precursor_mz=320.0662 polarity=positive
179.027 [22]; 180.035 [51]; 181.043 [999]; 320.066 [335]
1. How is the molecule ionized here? [M+H]+
2. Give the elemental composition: C15H11F2N3OS
3. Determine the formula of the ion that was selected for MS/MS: C15H12F2N3OS+
4. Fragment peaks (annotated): 181.043 C8H9N2OS+, 180.035 C8H8N2OS+
5. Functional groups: benzene ring; thiophene; pyrimidine; aryl fluoride
6. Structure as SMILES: Cc1sc2ncn(N=Cc3c(F)cccc3F)c(=O)c2c1C
7. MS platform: Orbitrap ID-X
8. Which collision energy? NCE 20%
